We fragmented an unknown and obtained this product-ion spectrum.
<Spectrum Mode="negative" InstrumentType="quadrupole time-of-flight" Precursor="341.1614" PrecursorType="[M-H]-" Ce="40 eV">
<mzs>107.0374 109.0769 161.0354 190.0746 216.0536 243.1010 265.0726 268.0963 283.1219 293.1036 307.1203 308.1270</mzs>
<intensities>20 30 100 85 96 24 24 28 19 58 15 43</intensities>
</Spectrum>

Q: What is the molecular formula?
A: C18H22N4O3
Q: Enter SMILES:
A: COc1ccc(NC(=O)c2cc(C(C)C)[nH]n2)c(C(=O)NC2CC2)c1
Q: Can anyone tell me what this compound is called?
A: N-[2-(cyclopropylcarbamoyl)-4-methoxyphenyl]-5-(propan-2-yl)-1H-pyrazole-3-carboxamide
